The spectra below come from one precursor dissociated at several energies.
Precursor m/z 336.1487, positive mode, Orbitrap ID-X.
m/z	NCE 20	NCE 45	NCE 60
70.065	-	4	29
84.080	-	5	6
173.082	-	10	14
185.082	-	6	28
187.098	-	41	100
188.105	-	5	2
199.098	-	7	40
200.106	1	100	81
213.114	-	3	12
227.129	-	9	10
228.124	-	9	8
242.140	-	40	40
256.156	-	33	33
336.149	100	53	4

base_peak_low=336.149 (C15H22N5O2S+); base_peak_high=187.098 (C10H11N4+)
1. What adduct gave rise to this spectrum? [M+H]+
2. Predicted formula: C15H21N5O2S
3. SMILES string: Cc1nc(N2CCC(N(C)S(C)(=O)=O)CC2)c2ccncc2n1
